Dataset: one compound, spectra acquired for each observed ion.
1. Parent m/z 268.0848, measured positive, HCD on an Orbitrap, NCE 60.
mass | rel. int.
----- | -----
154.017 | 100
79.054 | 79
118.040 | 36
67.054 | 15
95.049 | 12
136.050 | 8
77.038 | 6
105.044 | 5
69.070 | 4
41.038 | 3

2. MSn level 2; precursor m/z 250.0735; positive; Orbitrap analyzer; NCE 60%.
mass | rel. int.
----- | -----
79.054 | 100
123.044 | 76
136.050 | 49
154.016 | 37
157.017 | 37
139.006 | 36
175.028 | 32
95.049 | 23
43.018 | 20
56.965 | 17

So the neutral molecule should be 267.0775 from 268.0848 as [M+H]+, 267.0768 from 250.0735 as [M+H-H2O]+.
- Which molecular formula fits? C12H14ClN3O2
- Major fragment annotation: from the [M+H-H2O]+ precursor, 154.016 C6H5ClN3+; 95.049 C6H7O+; 79.054 C6H7+; 43.018 C2H3O+
- Structure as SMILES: c1cc2c(Cl)ncnc2n1C1CC(O)C(CO)C1
- Assigned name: (1S,2S,4R)-4-(4-Chloro-7H-pyrrolo[2,3-d]pyrimidin-7-yl)-2-(hydroxymethyl)cyclopentan-1-ol
